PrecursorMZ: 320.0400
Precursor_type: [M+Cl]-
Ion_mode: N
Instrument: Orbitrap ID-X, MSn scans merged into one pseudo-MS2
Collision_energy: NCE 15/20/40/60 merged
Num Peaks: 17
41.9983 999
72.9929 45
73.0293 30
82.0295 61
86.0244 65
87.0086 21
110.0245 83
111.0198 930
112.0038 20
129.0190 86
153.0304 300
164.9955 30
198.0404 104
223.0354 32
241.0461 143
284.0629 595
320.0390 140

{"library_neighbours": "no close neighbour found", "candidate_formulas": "C9H11N5O6 (-1.2 ppm), C9H17ClFN3O2S (-2.8 ppm), C10H15N5OS2 (-4.2 ppm); 19 CHNOPSFCl formulas within 5 ppm", "formula": "C9H11N5O6", "smiles": "[N-]=[N+]=NC1(CO)OC(n2ccc(=O)[nH]c2=O)C(O)C1O"}
